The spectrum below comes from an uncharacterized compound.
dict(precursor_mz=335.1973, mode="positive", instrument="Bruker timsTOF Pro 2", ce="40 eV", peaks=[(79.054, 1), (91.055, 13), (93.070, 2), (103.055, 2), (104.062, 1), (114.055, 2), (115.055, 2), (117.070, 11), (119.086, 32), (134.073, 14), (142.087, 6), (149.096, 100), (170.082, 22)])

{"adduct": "[M+H]+", "fragments": "170.082 C8H12NO3+, 149.096 C10H13O+, 142.087 C7H12NO2+, 134.073 C9H10O+, 119.086 C9H11+, 117.070 C9H9+, 91.055 C7H7+", "diagnostic_ions": "91.055 = benzyl/tropylium", "formula": "C18H26N2O4", "rdbe": "7", "smiles": "COc1ccc(C)cc1C(C)NC(=O)CCC(=O)N1CCOCC1"}
